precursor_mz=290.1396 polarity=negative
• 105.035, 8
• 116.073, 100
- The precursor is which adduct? [M-H]-
- Predicted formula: C16H21NO4
- Exercise: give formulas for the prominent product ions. 116.073 C5H10NO2-; 105.035 C7H5O-
- Neutral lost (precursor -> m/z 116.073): C11H10O2
- Substructure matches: carboxylic acid, amide, benzene ring
- Assigned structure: CCN(C(=O)Cc1ccc2c(c1)CCCO2)C(C)C(=O)O
- MS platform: Bruker timsTOF Pro 2
- CE: 60 eV
- CCS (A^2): 173.8
